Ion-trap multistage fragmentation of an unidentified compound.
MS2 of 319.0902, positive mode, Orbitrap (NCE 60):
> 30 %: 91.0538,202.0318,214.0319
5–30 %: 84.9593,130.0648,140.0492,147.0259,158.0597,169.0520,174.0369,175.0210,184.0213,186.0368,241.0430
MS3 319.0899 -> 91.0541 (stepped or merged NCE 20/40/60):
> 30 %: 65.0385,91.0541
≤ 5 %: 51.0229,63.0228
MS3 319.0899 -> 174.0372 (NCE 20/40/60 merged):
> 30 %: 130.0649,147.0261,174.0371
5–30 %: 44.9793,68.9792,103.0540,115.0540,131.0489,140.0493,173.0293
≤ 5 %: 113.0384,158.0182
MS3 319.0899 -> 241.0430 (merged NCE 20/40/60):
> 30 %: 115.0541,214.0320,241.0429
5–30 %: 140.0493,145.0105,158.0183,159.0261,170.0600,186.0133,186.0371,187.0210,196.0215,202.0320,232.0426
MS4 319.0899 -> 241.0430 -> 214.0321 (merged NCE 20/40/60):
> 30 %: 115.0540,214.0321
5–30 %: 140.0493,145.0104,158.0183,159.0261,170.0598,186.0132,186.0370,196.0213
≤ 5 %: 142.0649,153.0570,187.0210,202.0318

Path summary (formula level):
C19H15N2OS+ -(C12H8N2OS)-> C7H7+
C19H15N2OS+ -(C6H6)-> C13H9N2OS+ -(CHN)-> C12H8NOS+
1. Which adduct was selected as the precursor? [M+H]+
2. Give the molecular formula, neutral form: C19H14N2OS
3. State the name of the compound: 2-benzyl-5-phenylthieno[2,3-d]pyrimidin-4(3H)-one
4. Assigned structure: O=c1[nH]c(Cc2ccccc2)nc2scc(-c3ccccc3)c12
